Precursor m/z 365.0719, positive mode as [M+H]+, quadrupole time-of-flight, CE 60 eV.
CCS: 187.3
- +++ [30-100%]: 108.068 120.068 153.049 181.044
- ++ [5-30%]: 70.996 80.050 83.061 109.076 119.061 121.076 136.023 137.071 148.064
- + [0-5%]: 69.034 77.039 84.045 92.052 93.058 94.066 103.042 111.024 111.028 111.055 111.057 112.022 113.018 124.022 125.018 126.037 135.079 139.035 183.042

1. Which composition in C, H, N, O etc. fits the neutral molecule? C15H13FN4O4S
2. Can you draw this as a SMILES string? O=C(Cc1csc(N2CCCC2=O)n1)Nc1ccc(F)c([N+](=O)[O-])c1
